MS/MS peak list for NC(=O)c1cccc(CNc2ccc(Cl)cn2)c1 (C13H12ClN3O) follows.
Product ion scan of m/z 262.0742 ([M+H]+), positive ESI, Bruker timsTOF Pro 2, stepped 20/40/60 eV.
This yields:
77.039:160 78.035:44 79.055:131 106.066:285 111.996:51 134.061:999 245.048:424 262.075:118
